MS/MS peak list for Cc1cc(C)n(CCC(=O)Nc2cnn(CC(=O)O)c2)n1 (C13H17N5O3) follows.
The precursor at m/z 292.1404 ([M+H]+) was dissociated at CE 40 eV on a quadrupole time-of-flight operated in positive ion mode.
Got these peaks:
#1 196.0725	0.08 C8H10N3O3+
#2 178.0623	0.17 C8H8N3O2+
#3 151.0876	0.07 C8H11N2O+
#4 150.0668	1.00 C7H8N3O+
#5 140.0463	0.05 C5H6N3O2+
#6 122.0720	0.03 C6H8N3+
#7 122.0485	0.14
#8 121.0403	0.06 C6H5N2O+
#9 109.0765	0.06 C6H9N2+
#10 97.0767	0.97 C5H9N2+
#11 96.0561	0.04 C4H6N3+
#12 95.0612	0.04 C5H7N2+
#13 94.0533	0.02 C5H6N2+
